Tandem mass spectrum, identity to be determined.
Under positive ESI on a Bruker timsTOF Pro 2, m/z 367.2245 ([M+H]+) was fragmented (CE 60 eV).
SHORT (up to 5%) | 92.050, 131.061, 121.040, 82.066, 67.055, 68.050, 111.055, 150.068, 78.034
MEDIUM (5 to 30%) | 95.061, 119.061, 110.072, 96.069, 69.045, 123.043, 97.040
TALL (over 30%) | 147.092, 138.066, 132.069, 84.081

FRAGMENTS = 147.092 C9H11N2+, 138.066 C6H8N3O+, 132.069 C8H8N2+, 119.061 C7H7N2+, 110.072 C5H8N3+, 96.069 C5H8N2+, 95.061 C5H7N2+, 84.081 C5H10N+
DIAGNOSTIC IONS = 84.081 = tetrahydropyridinium (piperidine type)
FORMULA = C20H26N6O
GROUPS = urea; benzene ring; piperidine; imidazole; pyrazole
NAME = N-(1,3-dimethyl-1H-pyrazol-4-yl)-4-(2-ethyl-1H-1,3-benzodiazol-1-yl)piperidine-1-carboxamide
SMILES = CCc1nc2ccccc2n1C1CCN(C(=O)Nc2cn(C)nc2C)CC1
